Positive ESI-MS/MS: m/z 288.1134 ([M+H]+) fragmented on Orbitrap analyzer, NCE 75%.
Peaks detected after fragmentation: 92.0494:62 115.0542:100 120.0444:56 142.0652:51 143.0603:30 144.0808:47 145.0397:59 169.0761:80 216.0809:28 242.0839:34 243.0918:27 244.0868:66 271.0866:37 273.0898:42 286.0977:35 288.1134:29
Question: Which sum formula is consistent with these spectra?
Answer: C18H13N3O
Question: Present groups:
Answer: benzene ring, indole, pyrimidine
Question: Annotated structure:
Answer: c1cccc2nc3n(c(=O)c12)CCc1c-3[nH]c2ccccc12
Question: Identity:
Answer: Rutaecarpine
Question: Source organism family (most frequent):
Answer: Rutaceae
